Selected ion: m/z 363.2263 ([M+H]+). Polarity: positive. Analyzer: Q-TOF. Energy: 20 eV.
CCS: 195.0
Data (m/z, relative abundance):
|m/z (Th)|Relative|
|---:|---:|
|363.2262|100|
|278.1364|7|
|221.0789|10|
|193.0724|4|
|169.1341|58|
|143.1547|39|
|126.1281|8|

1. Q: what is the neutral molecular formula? C16H26N8O2
2. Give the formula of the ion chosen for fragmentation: C16H27N8O2+
3. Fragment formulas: 278.1364 C11H16N7O2+, 221.0789 C8H9N6O2+, 169.1341 C9H17N2O+, 143.1547 C8H19N2+, 126.1281 C8H16N+
4. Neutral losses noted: C5H11N (piperidine) to 278.1364
5. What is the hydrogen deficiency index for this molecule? 8
6. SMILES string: Cc1nc(Cn2nnc(NC(=O)NC(C)CN3CCCCC3)c2C)no1
